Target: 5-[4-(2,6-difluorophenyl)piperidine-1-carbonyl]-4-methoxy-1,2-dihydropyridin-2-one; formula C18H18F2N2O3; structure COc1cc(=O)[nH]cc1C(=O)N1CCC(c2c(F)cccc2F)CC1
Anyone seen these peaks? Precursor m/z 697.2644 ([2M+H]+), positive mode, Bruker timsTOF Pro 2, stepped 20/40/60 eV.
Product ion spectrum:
105.0335 4
152.0346 7 C7H6NO3+
188.1076 3
216.1027 4
349.1361 100 C18H19F2N2O3+
